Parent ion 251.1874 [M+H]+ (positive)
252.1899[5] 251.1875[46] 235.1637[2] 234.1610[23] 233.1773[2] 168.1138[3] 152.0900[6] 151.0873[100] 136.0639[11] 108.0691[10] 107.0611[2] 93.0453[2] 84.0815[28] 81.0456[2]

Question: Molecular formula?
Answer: C13H22N4O
Question: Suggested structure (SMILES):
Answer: CC(C)c1cc(C(=O)N2CCCC(N)C2)nn1C
Question: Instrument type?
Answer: Bruker timsTOF Pro 2
Question: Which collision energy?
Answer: stepped 20/40/60 eV
Question: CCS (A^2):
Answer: 162.0
